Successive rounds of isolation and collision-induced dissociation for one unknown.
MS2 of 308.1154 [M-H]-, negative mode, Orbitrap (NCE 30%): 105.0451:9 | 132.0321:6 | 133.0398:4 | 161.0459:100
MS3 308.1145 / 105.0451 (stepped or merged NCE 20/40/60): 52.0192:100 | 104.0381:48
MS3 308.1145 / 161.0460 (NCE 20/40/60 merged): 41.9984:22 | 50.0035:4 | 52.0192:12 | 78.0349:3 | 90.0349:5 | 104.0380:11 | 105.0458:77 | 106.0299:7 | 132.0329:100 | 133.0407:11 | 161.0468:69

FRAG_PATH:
C16H14N5O2-, minus C9H9NO gives C7H5N4O-
formula: C16H15N5O2
smiles: O=C(NCCc1ccccc1)Nc1ccc2[nH]nnc(=O)c2c1
